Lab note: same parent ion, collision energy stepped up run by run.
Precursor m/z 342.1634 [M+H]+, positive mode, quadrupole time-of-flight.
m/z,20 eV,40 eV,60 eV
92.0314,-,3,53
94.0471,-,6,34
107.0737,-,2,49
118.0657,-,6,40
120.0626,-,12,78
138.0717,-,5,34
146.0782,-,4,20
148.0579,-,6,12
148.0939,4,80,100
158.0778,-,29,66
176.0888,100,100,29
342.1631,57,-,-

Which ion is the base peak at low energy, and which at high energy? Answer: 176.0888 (C8H12F2NO+) and 148.0939 (C7H12F2N+), respectively.
1. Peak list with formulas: 176.0888 C8H12F2NO+; 158.0778 C8H10F2N+; 148.0939 C7H12F2N+; 148.0579 C6H8F2NO+; 146.0782 C7H10F2N+; 138.0717 C8H9FN+; 120.0626 C5H8F2N+; 94.0471 C3H6F2N+
2. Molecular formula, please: C16H21F2N3O3
3. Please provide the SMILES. NC(=O)COc1cccc(NC(=O)C2CCN(CC(F)F)CC2)c1
